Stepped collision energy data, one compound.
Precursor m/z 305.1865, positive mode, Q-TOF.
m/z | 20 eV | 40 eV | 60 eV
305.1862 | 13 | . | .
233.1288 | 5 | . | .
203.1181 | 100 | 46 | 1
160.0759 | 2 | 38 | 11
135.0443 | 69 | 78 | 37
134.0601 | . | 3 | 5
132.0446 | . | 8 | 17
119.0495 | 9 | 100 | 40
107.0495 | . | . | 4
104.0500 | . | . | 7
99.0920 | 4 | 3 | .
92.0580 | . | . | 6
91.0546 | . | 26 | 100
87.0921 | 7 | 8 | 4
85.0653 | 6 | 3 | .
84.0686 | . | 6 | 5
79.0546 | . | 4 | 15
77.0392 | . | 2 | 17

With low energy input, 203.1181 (C12H15N2O+) is the prominent product ion; with high energy input, 91.0546 (C7H7+) is.
- Precursor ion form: [M+H]+
- Assign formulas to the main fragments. 203.1181 C12H15N2O+; 160.0759 C10H10NO+; 135.0443 C8H7O2+; 132.0446 C8H6NO+; 119.0495 C8H7O+; 91.0546 C7H7+; 79.0546 C6H7+; 77.0392 C6H5+
- Based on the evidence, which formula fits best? C17H24N2O3
- Can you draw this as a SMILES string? O=C(c1ccccc1COC1CCOCC1)N1CCNCC1
